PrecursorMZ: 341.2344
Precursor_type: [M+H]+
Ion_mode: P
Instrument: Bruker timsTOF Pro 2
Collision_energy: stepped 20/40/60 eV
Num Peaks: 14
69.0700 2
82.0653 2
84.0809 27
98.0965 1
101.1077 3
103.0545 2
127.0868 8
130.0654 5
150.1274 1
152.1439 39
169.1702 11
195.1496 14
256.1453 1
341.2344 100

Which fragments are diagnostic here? 84.0809 = tetrahydropyridinium (piperidine type)
Molecular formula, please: C20H28N4O
DBE: 9
Detected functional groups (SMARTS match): tertiary amine; nitrile; urea; benzene ring; piperidine
Identify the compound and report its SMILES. CC(NC(=O)NC1CCN(C2CCCC2)CC1)c1cccc(C#N)c1
Name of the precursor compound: 1-[1-(3-cyanophenyl)ethyl]-3-(1-cyclopentylpiperidin-4-yl)urea
